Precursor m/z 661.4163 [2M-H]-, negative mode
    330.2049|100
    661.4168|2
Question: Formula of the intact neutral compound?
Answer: C16H25N7O
Question: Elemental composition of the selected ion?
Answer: C32H49N14O2-
Question: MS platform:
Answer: Bruker timsTOF Pro 2
Question: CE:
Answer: 20 eV
Question: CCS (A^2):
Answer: 260.9
